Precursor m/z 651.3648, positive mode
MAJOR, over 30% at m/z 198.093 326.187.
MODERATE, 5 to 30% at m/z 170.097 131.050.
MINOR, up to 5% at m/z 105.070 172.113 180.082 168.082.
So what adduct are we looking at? [2M+H]+
What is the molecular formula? C19H23N3O2
Determine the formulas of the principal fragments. 326.187 C19H24N3O2+, 198.093 C13H12NO+, 170.097 C12H12N+
Does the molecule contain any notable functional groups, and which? amide, lactam, benzene ring
Please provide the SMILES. c1cccc(CCn2cccc2C(=O)NC2CCC(=O)NC2C)c1
Instrument: Bruker timsTOF Pro 2
CE: 20/40/60 eV combined
CCS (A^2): 248.0
